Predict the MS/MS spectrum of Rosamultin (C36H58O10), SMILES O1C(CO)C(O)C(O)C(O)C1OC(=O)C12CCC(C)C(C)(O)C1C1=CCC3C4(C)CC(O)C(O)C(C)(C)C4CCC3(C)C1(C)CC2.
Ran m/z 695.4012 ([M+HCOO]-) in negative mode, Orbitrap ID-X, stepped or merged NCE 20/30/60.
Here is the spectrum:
strong (>30%): 487.3424
medium (5-30%): 207.0506 469.3316
